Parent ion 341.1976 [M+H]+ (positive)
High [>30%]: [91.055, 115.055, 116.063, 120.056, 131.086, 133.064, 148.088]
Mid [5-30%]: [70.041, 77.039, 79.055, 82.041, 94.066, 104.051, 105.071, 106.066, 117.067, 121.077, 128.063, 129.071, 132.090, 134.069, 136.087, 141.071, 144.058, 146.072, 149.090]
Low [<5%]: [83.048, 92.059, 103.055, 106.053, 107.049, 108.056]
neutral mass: 340.1899
candidate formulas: C19H24N4O2 (+1.2 ppm), C13H30Cl2N6 (-1.7 ppm), C11H28N6O4S (+3.1 ppm), C12H29N4O5P (+8.1 ppm); 38 CHNOPSFCl formulas within 10 ppm
formula: C19H24N4O2
fragments: 148.088 C8H10N3+, 131.086 C10H11+, 120.056 C6H6N3+, 116.063 C9H8+, 91.055 C7H7+
rdbe: 10
smiles: Cc1ccc(C=CCC(=O)NCC2CC(c3nnc[nH]3)CC2O)cc1
instrument: Bruker timsTOF Pro 2
collision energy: 60 eV
ccs: 191.6
